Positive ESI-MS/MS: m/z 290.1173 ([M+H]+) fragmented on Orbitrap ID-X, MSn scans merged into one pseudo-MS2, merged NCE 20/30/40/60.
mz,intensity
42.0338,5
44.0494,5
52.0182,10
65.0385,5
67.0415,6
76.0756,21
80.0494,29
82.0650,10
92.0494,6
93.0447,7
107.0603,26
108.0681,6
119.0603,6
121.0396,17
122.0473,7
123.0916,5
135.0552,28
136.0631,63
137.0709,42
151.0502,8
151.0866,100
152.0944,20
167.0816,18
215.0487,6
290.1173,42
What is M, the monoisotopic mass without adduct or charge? 289.1096
Neutral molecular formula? C11H19N3O4S
Give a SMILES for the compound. c1(OC)cc(S(=O)(=O)NCC)c(NCCOC)cn1
